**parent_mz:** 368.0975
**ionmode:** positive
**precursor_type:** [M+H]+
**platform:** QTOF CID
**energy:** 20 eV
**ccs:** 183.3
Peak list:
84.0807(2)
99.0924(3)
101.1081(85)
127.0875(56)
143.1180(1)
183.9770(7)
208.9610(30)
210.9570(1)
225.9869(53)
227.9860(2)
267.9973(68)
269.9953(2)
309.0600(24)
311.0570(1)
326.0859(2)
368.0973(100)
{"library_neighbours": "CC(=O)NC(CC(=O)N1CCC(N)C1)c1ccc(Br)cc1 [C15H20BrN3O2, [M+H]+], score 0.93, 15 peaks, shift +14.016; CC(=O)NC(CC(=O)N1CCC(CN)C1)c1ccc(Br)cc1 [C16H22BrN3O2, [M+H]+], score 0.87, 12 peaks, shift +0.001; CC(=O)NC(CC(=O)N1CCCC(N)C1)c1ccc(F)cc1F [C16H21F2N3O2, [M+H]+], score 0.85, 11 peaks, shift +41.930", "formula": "C16H22BrN3O2", "groups": "amide; secondary amine; benzene ring; piperazine; aryl bromide", "smiles": "CC(=O)NC(CC(=O)N1CCNCC1C)c1ccc(Br)cc1", "name": "N-[1-(4-bromophenyl)-3-(2-methylpiperazin-1-yl)-3-oxopropyl]acetamide"}
